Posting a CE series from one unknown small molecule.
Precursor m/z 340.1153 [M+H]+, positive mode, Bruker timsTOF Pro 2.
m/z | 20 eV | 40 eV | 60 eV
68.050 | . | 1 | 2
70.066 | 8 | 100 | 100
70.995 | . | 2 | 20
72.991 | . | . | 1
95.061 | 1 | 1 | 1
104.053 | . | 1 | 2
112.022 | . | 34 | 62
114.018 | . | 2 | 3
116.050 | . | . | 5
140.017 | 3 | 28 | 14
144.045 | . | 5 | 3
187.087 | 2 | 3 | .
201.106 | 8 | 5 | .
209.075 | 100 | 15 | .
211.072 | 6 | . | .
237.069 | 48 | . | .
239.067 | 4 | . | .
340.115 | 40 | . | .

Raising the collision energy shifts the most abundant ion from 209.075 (C10H13N2OS+) to 70.066 (C4H8N+).
1. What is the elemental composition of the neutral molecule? C15H21N3O2S2
2. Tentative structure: Cc1nc(CC(=O)N2CCCC2C(=O)N2CCSCC2)cs1
3. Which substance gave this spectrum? 2-(2-methyl-1,3-thiazol-4-yl)-1-[2-(thiomorpholine-4-carbonyl)pyrrolidin-1-yl]ethan-1-one
